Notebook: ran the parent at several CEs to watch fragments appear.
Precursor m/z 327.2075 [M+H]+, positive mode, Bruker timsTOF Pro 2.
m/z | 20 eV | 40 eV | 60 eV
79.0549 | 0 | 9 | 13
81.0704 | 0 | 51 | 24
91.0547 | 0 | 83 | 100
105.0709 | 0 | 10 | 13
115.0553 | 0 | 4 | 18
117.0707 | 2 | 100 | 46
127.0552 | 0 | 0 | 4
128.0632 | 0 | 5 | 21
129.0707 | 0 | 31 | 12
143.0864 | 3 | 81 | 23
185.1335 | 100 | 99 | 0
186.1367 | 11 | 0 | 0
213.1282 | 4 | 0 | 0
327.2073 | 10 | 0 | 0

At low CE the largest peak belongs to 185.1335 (C14H17+); by high CE, 91.0547 (C7H7+) is largest.
1. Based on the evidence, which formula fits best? C20H26N2O2
2. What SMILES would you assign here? NC(=O)C1CCN(C(=O)C2(Cc3ccccc3)CC3CCC2C3)C1
